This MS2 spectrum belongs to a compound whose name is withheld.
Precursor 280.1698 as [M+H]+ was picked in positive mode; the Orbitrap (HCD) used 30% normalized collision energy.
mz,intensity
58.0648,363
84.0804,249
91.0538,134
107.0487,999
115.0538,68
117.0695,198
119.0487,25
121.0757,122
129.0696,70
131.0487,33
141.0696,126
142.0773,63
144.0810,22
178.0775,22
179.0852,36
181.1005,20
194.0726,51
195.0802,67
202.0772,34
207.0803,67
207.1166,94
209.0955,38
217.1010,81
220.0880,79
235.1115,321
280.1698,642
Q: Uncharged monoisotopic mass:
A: 279.1623
Q: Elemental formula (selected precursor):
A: C19H22NO+
Q: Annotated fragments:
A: 235.1115 C17H15O+; 107.0487 C7H7O+; 58.0648 C3H8N+
Q: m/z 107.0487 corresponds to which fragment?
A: C7H7O+
Q: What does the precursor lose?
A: C2H7N (dimethylamine or ethylamine) to 235.1115
Q: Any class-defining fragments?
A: 91.0538 = benzyl/tropylium, 58.0648 = dimethyliminium
Q: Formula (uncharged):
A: C19H21NO
Q: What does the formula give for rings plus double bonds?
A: 10
Q: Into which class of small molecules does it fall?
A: Organoheterocyclic compounds > Benzoxepines > Dibenzoxepines
Q: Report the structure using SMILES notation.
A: CN(C)CCC=C1c2ccccc2COc2ccccc21
Q: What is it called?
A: doxepin
